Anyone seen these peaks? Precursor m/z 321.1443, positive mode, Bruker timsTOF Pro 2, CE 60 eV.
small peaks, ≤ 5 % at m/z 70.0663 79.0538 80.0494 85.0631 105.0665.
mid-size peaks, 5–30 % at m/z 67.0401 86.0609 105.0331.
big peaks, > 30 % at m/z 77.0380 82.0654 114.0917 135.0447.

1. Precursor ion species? [M+H]+
2. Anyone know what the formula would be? C16H20N2O5
3. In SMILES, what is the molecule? c1cc2c(cc1CC(=O)N1CCCC1(COC)C(N)=O)OCO2
